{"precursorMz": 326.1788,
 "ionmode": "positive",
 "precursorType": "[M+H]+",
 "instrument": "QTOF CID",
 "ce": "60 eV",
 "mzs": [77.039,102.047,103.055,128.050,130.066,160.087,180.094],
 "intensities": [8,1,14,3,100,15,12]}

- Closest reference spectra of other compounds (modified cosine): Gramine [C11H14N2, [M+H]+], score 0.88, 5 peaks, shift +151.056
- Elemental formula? C18H20FN5
- Identify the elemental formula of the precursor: C18H21FN5+
- Which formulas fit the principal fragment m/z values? 180.094 C9H11FN3+, 160.087 C9H10N3+, 130.066 C9H8N+, 77.039 C6H5+
- Are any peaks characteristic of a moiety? 77.039 = phenyl
- Compound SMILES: FC1CC(CNCc2cccc3[nH]ccc23)N(c2cccnn2)C1
